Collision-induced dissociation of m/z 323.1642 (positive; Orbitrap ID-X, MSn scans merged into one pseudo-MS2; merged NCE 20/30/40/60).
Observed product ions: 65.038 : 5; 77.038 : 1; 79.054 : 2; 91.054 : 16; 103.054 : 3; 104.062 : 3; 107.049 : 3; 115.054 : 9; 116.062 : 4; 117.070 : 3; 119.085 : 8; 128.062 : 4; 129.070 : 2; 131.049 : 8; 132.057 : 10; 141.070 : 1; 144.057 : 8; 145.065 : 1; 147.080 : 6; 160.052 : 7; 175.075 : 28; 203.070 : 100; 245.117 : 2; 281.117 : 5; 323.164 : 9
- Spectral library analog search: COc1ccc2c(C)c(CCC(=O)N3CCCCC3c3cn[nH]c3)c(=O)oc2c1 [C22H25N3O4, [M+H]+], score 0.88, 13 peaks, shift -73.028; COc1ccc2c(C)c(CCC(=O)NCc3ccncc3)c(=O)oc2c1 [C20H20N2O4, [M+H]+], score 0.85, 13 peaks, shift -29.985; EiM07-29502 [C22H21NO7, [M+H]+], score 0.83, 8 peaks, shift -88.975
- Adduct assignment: [M+H]+
- Which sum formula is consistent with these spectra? C21H22O3
- Structure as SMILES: Cc1c(Cc2ccccc2)c(=O)oc2c(C)c(OC(C)C)ccc12
